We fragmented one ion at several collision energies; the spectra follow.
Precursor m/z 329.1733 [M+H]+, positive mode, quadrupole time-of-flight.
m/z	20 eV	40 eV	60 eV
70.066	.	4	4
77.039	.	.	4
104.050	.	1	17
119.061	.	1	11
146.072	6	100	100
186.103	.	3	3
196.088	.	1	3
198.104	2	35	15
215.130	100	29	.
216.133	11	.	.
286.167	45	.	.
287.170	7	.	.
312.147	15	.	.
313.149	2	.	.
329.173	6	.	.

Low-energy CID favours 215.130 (C12H15N4+), whereas high-energy CID favours 146.072 (C8H8N3+).
Fragments: 312.147 C16H18N5O2+, 286.167 C15H20N5O+, 215.130 C12H15N4+, 198.104 C12H12N3+, 146.072 C8H8N3+, 119.061 C7H7N2+, 104.050 C7H6N+
Formula: C16H20N6O2
Name: {1-oxo-1-[2-(3-phenyl-1H-1,2,4-triazol-5-yl)pyrrolidin-1-yl]propan-2-yl}urea
Smiles: c1ccc(-c2n[nH]c(C3CCCN3C(=O)C(C)NC(N)=O)n2)cc1
